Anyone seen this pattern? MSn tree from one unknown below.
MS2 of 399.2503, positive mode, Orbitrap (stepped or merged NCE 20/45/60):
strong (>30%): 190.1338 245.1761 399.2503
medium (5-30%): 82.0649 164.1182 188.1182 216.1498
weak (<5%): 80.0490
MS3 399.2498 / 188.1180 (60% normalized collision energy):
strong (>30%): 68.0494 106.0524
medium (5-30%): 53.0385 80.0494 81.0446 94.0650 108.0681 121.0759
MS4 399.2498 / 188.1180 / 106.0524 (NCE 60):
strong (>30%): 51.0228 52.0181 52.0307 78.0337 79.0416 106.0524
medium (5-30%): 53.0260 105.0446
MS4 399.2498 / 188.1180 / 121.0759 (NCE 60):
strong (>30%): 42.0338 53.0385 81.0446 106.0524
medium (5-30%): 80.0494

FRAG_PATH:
C21H31N6O2+, minus C10H17N3O2 gives C11H14N3+, minus C5H8N gives C6H6N2+
C21H31N6O2+, minus C10H17N3O2 gives C11H14N3+, minus C4H5N gives C7H9N2+
{"adduct": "[M+H]+", "formula": "C21H30N6O2", "smiles": "Cc1nc(C2CC2)nc(N2CCN(Cc3nnc(C4CCOCC4)o3)CC2)c1C"}
